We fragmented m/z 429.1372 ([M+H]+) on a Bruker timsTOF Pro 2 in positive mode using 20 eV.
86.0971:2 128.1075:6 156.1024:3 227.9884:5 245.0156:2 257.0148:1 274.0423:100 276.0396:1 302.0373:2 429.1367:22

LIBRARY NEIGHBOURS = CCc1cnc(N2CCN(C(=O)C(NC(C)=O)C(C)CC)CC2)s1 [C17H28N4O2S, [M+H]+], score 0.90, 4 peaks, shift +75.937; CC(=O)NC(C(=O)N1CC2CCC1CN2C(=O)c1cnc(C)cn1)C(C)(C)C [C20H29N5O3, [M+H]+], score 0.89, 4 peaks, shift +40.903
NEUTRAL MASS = 428.1285
CANDIDATE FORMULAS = C18H25ClN4O4S (+3.3 ppm), C17H20N10S2 (-3.4 ppm), C24H25FO2S2 (+4.5 ppm), C10H19F6N8O2P (+6.2 ppm); 242 CHNOPSFCl formulas within 10 ppm
FORMULA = C18H25ClN4O4S
FRAGMENTS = 227.9884 C9H7ClNO2S+, 128.1075 C7H14NO+
SMILES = CC(=O)NC(C(=O)N1CC(CNC(=O)c2cc(Cl)cs2)(C(N)=O)C1)C(C)(C)C
